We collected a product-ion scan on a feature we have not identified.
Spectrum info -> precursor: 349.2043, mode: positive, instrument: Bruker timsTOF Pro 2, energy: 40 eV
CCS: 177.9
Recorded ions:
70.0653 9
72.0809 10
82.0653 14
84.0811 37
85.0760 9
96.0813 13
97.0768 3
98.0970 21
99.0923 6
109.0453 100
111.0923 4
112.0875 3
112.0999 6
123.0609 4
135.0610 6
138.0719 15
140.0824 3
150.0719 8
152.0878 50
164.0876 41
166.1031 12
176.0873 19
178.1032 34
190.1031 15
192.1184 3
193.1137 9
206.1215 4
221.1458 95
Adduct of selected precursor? [M+H]+
Molecular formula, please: C18H25FN4O2
Which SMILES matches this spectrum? COC(C)c1noc(CN2CCCN(Cc3cccc(F)c3)CC2)n1
Name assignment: 1-[(3-fluorophenyl)methyl]-4-{[3-(1-methoxyethyl)-1,2,4-oxadiazol-5-yl]methyl}-1,4-diazepane
